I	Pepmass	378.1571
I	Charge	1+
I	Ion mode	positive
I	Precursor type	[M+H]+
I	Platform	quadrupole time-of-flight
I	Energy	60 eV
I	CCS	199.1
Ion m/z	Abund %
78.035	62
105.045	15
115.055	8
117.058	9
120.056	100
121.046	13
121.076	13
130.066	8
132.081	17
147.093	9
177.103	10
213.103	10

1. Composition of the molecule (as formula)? C20H19N5O3
2. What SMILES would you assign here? O=C(CCc1nc(-c2ccccn2)no1)Nc1ccc2c(c1)CCCC(=O)N2
